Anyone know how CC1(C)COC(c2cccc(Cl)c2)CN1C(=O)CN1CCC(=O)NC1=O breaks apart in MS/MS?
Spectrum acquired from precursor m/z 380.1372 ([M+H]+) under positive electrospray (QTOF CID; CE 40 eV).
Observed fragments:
Product m/z	84.0454	117.0565	119.0726	127.0507	128.0482	154.0428	177.0405	226.0989
intensity	38	4	5	100	3	43	4	7
ann	C4H6NO+	-	C8H9N+	C5H7N2O2+	-	C8H9ClN+	-	C12H17ClNO+
CCS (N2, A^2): 267.1
